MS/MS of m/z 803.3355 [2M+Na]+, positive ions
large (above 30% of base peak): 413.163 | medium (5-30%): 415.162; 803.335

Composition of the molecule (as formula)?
C19H26N4O3S
MS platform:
Bruker timsTOF Pro 2
Energy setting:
20 eV
Collision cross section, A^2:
275.3
